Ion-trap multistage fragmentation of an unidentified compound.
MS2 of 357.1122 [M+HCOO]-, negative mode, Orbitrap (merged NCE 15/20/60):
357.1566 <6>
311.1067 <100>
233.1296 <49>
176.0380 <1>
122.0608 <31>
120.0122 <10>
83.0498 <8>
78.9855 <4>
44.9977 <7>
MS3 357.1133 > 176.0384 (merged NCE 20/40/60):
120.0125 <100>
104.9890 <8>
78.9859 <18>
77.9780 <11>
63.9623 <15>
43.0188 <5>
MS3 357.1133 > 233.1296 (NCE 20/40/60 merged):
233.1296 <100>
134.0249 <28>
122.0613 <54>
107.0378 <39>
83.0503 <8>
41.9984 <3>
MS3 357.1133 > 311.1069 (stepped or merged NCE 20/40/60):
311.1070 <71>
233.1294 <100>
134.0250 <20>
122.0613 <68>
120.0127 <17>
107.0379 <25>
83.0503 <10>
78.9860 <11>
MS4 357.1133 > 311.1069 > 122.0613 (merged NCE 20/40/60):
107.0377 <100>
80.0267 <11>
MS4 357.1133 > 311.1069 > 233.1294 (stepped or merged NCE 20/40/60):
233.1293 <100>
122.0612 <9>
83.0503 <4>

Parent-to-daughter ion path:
C15H21N2O6S- -(C9H11NO3)-> C6H10NO3S-
C15H21N2O6S- -(C2H4O4S)-> C13H17N2O2-
C15H21N2O6S- -(CH2O2)-> C14H19N2O4S- -(C7H11NO3S)-> C7H8NO-
C15H21N2O6S- -(CH2O2)-> C14H19N2O4S- -(CH2O2S)-> C13H17N2O2-
Neutral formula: C14H20N2O4S
Write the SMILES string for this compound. COc1ccccc1NC(=O)C1CCCN(S(C)(=O)=O)C1
